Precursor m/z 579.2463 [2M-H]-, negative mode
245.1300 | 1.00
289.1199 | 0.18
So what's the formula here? C15H18N2O4
Annotation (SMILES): O=C(O)C1(C(=O)N2CCN(c3cccc(O)c3)CC2)CC1
Structure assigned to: 1-[4-(3-hydroxyphenyl)piperazine-1-carbonyl]cyclopropane-1-carboxylic acid
Which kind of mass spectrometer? Bruker timsTOF Pro 2
Energy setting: 40 eV
Collision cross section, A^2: 227.6
